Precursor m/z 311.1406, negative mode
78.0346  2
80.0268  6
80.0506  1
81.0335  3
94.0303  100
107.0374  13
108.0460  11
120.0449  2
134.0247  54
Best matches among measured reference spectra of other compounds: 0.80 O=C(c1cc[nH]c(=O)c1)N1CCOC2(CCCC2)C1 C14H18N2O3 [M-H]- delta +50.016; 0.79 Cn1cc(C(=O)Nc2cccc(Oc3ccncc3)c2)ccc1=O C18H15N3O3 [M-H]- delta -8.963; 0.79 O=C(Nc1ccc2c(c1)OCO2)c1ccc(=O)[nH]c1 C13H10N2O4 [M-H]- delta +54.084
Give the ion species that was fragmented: [M-H]-
Top-ranked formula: C18H20N2O3
Q: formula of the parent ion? C18H19N2O3-
What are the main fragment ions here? 134.0247 C7H4NO2-, 107.0374 C6H5NO-, 94.0303 C5H4NO-
Identify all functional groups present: amide, benzene ring, pyridine
Putative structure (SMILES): O=C(Cn1ccccc1=O)Nc1cccc(OC2CCCC2)c1
Instrument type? Bruker timsTOF Pro 2
Energy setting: 60 eV
CCS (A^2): 184.5
